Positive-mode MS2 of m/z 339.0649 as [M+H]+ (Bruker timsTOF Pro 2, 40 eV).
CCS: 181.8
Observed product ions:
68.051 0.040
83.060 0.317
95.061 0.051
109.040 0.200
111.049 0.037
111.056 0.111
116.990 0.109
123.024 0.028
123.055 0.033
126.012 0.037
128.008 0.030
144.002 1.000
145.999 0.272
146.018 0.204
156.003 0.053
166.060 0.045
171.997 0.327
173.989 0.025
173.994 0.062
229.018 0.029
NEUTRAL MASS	338.0582
CANDIDATE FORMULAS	C14H12ClFN4O3 (-1.7 ppm), C12H12Cl2N8 (+4.2 ppm), C13H17Cl2FN2O3 (-7.1 ppm), C10H16ClN4O5P (+8.7 ppm); 122 CHNOPSFCl formulas within 10 ppm
FORMULA	C14H12ClFN4O3
SMILES	O=C(NCc1nc(C2CC2)no1)C(=O)Nc1ccc(Cl)cc1F
